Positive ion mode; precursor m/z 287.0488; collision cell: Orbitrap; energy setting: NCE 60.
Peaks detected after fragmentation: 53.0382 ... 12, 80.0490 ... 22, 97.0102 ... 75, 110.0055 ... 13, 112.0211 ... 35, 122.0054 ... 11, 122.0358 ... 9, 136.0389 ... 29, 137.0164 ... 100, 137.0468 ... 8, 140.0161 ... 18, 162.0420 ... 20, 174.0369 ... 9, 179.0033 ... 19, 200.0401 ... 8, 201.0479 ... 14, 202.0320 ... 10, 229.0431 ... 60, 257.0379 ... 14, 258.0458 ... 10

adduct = [M+H]+
formula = C14H10N2O3S
fragments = 258.0458 C13H10N2O2S+, 257.0379 C13H9N2O2S+, 229.0431 C12H9N2OS+, 137.0164 C6H5N2S+, 136.0389 C7H6NO2+, 122.0358 C7H6O2+, 122.0054 C6H4NS+, 80.0490 C5H6N+
smiles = c1cc(-c2csc(Nc3ccc4c(c3)OCO4)n2)co1
